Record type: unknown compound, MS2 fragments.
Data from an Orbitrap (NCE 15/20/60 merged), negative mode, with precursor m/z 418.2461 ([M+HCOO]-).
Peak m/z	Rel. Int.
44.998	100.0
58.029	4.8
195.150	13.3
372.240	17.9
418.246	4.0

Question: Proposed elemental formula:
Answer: C20H31N5O2
Question: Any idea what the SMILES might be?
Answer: CC(=O)N1CCN(C(=O)NCc2cnc3n2CCCC3)CC12CCCCC2
Question: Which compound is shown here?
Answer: 1-acetyl-N-({5H,6H,7H,8H-imidazo[1,2-a]pyridin-3-yl}methyl)-1,4-diazaspiro[5.5]undecane-4-carboxamide
